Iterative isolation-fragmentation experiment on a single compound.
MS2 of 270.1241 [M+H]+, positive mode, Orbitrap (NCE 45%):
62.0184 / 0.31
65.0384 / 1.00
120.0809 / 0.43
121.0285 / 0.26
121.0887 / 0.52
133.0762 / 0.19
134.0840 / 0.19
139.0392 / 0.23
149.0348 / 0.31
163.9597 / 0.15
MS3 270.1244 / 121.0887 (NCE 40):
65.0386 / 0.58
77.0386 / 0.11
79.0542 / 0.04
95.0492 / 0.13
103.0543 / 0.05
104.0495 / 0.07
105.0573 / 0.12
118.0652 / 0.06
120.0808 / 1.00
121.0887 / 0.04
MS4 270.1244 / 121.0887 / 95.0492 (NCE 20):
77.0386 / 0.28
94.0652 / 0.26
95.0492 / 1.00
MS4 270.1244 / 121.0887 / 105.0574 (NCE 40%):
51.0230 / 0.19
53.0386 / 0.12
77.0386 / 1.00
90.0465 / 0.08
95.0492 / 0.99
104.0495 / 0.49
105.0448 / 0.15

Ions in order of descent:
C15H16N3O2+, minus C7H5N2O2 gives C8H11N+, minus CH4 gives C7H7N+
Formula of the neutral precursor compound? C15H15N3O2
Annotation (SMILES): c1cc(N=Nc2ccc(N(C)C)cc2)ccc1C(=O)O
